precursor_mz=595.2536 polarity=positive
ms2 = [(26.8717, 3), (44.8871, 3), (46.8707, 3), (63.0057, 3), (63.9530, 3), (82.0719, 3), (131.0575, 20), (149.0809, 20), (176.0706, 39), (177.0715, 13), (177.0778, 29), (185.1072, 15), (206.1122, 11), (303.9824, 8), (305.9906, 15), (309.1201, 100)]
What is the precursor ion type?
[2M+Na]+
What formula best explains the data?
C16H18N2O3
Q: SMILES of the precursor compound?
CN(Cc1ccco1)C(=O)c1ccc2c(c1)N(C)CCO2
MS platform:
Bruker timsTOF Pro 2
Energy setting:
60 eV
Collision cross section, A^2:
243.2
